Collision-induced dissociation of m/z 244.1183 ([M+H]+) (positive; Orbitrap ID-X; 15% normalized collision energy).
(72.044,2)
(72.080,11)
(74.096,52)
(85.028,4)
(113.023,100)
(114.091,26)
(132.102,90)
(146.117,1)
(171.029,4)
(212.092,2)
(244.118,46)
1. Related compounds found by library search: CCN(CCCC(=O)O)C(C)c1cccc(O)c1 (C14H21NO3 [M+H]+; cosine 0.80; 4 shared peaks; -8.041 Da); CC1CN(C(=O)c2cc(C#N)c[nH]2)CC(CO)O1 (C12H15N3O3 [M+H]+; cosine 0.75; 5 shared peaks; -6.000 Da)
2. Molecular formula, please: C11H17NO5
3. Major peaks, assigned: 132.102 C6H14NO2+, 113.023 C5H5O3+, 74.096 C4H12N+
4. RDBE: 4
5. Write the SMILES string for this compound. CCN(CC)C(=O)COC(=O)C=CC(=O)OC
6. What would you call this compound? Tepilamide
